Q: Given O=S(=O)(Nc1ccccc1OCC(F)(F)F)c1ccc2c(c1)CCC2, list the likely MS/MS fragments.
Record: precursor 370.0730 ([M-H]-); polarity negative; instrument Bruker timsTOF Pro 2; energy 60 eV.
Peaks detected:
mz: 63.963; 117.071; 133.066; 179.017; 181.033; 194.061; 194.097; 221.085; 222.093; 286.053
norm. int.: 16; 50; 10; 4; 100; 12; 3; 10; 53; 3
ann: O2S-; C9H9-; -; C9H7O2S-; C9H9O2S-; -; -; -; -; C15H12NO3S-
Collision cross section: 180.1
